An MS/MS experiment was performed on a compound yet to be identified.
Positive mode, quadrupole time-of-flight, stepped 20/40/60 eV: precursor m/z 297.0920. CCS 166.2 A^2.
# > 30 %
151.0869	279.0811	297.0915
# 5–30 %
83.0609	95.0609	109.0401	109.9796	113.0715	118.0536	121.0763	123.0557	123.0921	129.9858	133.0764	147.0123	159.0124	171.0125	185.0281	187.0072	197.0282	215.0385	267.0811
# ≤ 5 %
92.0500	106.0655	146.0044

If [M+H]+ is correct, the neutral compound is 297.0920 - 1.0073 = 296.0847 Da.
Formula: C13H14ClFN4O, +2.4 ppm, RDBE 8 (one of 47 candidates at 10 ppm).
Observed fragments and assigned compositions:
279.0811 C13H13ClFN4+, loss of water (H2O)
215.0385 C9H9ClFN2O+, loss of C4H6N2
151.0869 C8H11N2O+, loss of C5H4ClFN2
129.9858 C5H2ClFN+, loss of C8H13N3O
95.0609 C5H7N2+, loss of C8H8ClFN2O
The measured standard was 5-chloro-3-fluoro-N-[(2S,3S)-2-(1-methyl-1H-pyrazol-5-yl)oxolan-3-yl]pyridin-2-amine (C13H14ClFN4O), SMILES C1(c2ccnn2C)OCCC1Nc1ncc(Cl)cc1F.
